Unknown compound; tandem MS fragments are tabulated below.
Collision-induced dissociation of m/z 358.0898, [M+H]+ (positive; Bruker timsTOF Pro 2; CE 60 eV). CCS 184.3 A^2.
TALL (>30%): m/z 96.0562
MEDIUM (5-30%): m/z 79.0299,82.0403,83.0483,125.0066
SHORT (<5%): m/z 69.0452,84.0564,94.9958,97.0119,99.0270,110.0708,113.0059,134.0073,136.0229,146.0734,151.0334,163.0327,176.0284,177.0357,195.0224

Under [M+H]+, neutral M equals 358.0898 - 1.0073 = 357.0825 Da.
Mass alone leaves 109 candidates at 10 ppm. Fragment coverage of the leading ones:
C13H17FN5O2PS +0.2 ppm, 100%
C9H14F3N7O3S -1.6 ppm, 100%
C12H13F2N7O2S +1.6 ppm, 100%
C14H19N3O4S2 +2.3 ppm, 100%
C11H15ClF3N5O3 +2.7 ppm, 100%
Equal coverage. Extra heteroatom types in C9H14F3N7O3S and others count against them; C14H19N3O4S2 stands (+2.3 ppm, RDBE 7).
How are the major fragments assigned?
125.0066 C6H5OS+, loss of C8H15N3O3S
96.0562 C4H6N3+, loss of C10H14O4S2
94.9958 C5H3S+, loss of C9H17N3O4S
84.0564 C3H6N3+, loss of C11H14O4S2
82.0403 C3H4N3+, loss of C11H16O4S2
79.0299 C4H3N2+, loss of C10H17NO4S2
Proposed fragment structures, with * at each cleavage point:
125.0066 *C(=O)c1sc(*)cc1C
96.0562 *Cn1ccc(N*)n1
94.9958 *c1cc(C)c(*)s1
84.0564 *Nc1ccn(*)n1
Compound: 3-methyl-5-{[1-(3-methylbutyl)-1H-pyrazol-3-yl]sulfamoyl}thiophene-2-carboxylic acid. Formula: C14H19N3O4S2. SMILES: Cc1cc(S(=O)(=O)Nc2ccn(CCC(C)C)n2)sc1C(=O)O.
